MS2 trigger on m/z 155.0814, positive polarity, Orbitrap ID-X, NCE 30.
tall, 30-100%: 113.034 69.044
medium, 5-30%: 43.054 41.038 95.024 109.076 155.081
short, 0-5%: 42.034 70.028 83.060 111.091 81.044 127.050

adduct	[M+H]+
formula	C7H10N2O2
precursor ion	C7H11N2O2+
fragments	113.034 C4H5N2O2+, 95.024 C4H3N2O+, 69.044 C3H5N2+, 43.054 C3H7+, 41.038 C3H5+
rdbe	4
